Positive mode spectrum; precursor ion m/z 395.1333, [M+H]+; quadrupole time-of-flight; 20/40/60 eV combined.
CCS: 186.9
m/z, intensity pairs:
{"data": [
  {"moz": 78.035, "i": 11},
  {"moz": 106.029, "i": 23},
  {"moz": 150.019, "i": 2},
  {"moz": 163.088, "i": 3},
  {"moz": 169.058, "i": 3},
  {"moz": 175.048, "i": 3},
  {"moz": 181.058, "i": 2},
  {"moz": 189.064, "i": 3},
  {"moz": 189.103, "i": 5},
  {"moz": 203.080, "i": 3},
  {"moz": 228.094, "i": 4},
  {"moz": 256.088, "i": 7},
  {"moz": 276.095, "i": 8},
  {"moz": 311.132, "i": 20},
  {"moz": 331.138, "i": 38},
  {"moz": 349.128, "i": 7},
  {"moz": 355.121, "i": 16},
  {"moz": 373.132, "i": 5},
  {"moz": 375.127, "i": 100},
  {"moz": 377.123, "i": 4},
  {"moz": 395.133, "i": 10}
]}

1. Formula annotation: C18H17F3N4O3
2. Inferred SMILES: O=C(O)c1ccc(C(=O)N2CCCN(c3ccc(C(F)(F)F)cn3)CC2)cn1
